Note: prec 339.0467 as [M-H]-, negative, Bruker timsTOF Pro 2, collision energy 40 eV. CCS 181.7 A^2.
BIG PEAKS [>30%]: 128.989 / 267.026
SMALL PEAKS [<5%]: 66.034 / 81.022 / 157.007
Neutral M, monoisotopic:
340.0551
Which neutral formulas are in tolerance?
C8H19Cl2FN4O3S (+0.2 ppm), C16H17ClO4S (+1.1 ppm), C14H16N2O4S2 (-3.4 ppm), C10H7ClF2N10 (+8.2 ppm), C9H18ClFO10 (-9.6 ppm); 121 CHNOPSFCl formulas within 10 ppm
What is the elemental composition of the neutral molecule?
C14H16N2O4S2
MS2 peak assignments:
267.026 C11H11N2O2S2-, 128.989 C4H3NO2S-
Identify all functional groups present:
carboxylic acid; sulfonamide; thiophene
Elucidated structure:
CCn1cc(S(=O)(=O)N2CCc3sccc3C2)cc1C(=O)O
